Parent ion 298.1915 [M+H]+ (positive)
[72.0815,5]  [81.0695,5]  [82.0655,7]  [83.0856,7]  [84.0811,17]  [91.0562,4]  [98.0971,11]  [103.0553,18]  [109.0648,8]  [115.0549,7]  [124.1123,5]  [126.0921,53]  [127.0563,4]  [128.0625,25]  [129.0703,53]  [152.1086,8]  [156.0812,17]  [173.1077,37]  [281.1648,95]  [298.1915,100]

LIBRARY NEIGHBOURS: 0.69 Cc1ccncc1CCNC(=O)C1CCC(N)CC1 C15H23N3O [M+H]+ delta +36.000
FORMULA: C18H23N3O
FRAGMENTS: 281.1648 C18H21N2O+; 173.1077 C11H13N2+; 129.0703 C10H9+; 128.0625 C10H8+; 126.0921 C7H12NO+
DIAGNOSTIC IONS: 84.0811 = tetrahydropyridinium (piperidine type)
RDBE: 9
SMILES: CC1(C)NC(=O)CCC1NC1CC(C#N)(c2ccccc2)C1
INSTRUMENT: Bruker timsTOF Pro 2
COLLISION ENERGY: stepped 20/40/60 eV
CCS: 170.6
